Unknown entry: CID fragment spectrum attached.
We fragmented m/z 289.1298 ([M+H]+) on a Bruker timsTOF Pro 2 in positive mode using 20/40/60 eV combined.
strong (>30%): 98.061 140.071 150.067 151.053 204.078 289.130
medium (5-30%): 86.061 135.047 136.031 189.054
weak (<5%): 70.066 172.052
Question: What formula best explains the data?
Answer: C14H16N4O3
Question: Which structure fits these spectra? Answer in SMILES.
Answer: COc1ccc(-c2noc(CCN3CCCC3=O)n2)cn1
